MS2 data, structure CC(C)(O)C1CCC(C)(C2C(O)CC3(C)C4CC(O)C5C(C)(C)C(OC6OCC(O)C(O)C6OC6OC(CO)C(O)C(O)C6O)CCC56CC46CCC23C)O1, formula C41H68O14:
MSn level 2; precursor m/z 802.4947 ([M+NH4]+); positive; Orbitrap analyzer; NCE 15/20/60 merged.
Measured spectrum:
intense [over 30%]: 143.1067
moderate [5 to 30%]: 71.0490 / 107.0854 / 125.0960 / 141.1274 / 437.3426
faint [up to 5%]: 69.0333 / 85.0647 / 95.0854 / 119.0854 / 145.1012 / 455.3538
